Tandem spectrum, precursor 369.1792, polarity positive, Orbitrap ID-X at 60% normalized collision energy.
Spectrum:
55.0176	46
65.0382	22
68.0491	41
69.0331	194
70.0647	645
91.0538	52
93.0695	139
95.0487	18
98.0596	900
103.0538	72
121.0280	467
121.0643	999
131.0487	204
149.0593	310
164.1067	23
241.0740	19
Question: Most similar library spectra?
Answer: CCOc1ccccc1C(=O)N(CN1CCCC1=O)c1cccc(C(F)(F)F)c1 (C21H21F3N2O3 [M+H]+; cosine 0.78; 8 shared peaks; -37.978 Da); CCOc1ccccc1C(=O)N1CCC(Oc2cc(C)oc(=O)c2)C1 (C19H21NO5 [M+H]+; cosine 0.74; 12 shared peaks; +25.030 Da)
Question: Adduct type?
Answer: [M+H]+
Question: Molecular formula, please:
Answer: C21H24N2O4
Question: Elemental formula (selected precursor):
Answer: C21H25N2O4+
Question: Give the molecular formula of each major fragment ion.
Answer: 121.0643 C8H9O+, 98.0596 C5H8NO+, 70.0647 C4H8N+
Question: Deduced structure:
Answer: CCOc1ccccc1C(=O)N(CN1CCCC1=O)c1ccccc1OC
